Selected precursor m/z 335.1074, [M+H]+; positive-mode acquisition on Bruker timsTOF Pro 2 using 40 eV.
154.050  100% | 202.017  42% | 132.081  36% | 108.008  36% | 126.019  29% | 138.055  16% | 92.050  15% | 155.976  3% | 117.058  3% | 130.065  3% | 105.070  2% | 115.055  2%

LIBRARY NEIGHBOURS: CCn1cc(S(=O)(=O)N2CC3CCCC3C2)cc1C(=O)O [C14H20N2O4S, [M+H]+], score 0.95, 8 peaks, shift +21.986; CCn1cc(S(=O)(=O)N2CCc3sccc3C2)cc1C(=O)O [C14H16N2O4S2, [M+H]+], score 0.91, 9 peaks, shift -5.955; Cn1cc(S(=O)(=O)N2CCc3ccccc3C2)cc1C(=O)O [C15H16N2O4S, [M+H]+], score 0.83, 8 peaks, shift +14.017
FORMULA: C16H18N2O4S
RDBE: 9
SMILES: CCn1cc(S(=O)(=O)N2CCc3ccccc3C2)cc1C(=O)O
